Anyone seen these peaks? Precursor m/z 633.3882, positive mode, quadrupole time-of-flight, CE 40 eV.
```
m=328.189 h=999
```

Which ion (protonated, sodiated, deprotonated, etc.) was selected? [2M+Na]+
Q: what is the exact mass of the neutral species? 305.1991
What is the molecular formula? C18H27NO3
